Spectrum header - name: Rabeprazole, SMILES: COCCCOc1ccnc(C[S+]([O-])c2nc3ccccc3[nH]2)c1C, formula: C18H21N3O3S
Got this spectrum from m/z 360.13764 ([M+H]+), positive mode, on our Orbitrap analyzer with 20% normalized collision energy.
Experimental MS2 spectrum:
peak	M/Z	RelativeIntensity	assignment
1	242.08453	100	C11H16NO3S+
2	210.11261	3
3	195.12540	60	C11H17NO2+
4	170.02721	3	C7H8NO2S+
5	150.09155	3	C9H12NO+
6	136.07581	2	C8H10NO+
7	119.06046	3	C7H7N2+
8	73.06476	3	C4H9O+
